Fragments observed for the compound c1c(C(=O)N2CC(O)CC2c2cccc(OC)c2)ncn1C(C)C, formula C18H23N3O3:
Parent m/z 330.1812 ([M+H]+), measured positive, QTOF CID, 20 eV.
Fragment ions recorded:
<5%	95.025
5-30%	295.149,294.160,159.082,155.087,154.098
>30%	330.182,312.171,196.109,137.072
